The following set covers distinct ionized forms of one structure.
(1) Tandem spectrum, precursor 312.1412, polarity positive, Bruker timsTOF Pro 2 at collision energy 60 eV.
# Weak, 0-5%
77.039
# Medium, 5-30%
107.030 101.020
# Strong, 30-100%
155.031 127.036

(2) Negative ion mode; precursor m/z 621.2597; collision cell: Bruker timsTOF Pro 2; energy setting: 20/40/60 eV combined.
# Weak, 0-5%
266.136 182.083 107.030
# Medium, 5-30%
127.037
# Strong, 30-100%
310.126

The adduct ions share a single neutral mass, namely 311.1339 from 312.1412 as [M+H]+; 311.1335 from 621.2597 as [2M-H]-.
1. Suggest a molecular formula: C16H19F2NO3
2. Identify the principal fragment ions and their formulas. from the [M+H]+ precursor, 155.031 C8H5F2O+, 127.036 C7H5F2+, 107.030 C7H4F+
3. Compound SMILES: Cc1cc(F)c(C(=O)N2CCCCC2CCC(=O)O)cc1F
